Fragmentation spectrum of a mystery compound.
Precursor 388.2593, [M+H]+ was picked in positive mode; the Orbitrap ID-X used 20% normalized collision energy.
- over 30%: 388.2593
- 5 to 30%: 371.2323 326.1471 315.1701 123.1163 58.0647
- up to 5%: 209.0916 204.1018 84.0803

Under [M+H]+, neutral M equals 388.2593 - 1.0073 = 387.2520 Da.
16 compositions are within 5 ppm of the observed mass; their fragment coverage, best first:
C22H33N3O3 -0.4 ppm, 93%
C17H34ClN7O +1.8 ppm, 93%
C15H33N9OS -2.2 ppm, 93%
Parsimony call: C22H33N3O3 (-0.4 ppm, RDBE 8) beats C17H34ClN7O, which covers the fragments equally but needs more heteroatom kinds.
Key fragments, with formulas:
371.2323 C22H31N2O3+, loss of ammonia (H3N)
315.1701 C18H23N2O3+, loss of C4H11N
209.0916 C10H13N2O3+, loss of C12H21N
204.1018 C12H14NO2+, loss of C10H20N2O
123.1163 C9H15+, loss of C13H19N3O3
58.0647 C3H8N+, loss of C19H26N2O3
Give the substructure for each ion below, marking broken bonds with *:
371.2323 *C(C)(C)CC(CC(*)(C)C)NC(=O)C1C(C)OCC(=O)N1Cc1ccccc1
204.1018 *C1C(C)OCC(=O)N1Cc1ccccc1
What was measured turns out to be CC1OCC(=O)N(Cc2ccccc2)C1C(=O)NC1CC(C)(C)NC(C)(C)C1, i.e. C22H33N3O3.
